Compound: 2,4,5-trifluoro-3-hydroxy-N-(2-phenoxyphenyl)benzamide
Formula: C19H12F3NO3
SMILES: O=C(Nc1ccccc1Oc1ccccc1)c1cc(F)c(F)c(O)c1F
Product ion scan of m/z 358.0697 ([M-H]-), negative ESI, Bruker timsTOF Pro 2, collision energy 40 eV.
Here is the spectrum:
# LARGE (over 30%)
147.0062
# MEDIUM (5 to 30%)
127.0002 264.0270 358.0686
# SMALL (up to 5%)
78.9981 99.0044 145.9989 217.0349
CCS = 179.3
